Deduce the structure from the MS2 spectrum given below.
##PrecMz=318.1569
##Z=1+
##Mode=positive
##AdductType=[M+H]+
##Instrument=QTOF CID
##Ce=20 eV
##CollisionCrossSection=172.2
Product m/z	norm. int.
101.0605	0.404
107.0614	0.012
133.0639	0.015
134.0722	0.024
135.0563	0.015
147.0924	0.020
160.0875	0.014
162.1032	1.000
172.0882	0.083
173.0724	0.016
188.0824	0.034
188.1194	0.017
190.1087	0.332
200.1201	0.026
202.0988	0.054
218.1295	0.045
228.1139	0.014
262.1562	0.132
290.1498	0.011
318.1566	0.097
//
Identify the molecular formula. C15H19N5O3
Assigned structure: c1cccc(NC(=O)C2OCCOC2C)c1-n1nnnc1CC
What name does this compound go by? rac-(2R,3R)-N-[2-(5-ethyl-1H-1,2,3,4-tetrazol-1-yl)phenyl]-3-methyl-1,4-dioxane-2-carboxamide
